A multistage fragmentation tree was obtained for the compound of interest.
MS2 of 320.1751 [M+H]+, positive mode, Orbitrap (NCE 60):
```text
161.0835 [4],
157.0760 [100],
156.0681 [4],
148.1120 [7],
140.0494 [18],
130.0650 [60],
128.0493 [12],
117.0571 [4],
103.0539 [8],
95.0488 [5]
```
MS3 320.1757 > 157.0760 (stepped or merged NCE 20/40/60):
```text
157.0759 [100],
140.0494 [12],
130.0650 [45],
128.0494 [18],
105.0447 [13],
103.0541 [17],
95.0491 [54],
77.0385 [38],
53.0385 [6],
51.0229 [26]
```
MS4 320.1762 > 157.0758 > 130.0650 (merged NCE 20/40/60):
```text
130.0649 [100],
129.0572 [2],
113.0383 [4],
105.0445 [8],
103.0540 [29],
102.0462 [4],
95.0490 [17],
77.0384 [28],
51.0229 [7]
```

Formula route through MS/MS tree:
C20H22N3O+ -(C10H13NO)-> C10H9N2+ -(CHN)-> C9H8N+
FORMULA	C20H21N3O
SMILES	Cc1cc(C)c(NC(=O)Cn2ccc(-c3ccccc3)n2)c(C)c1
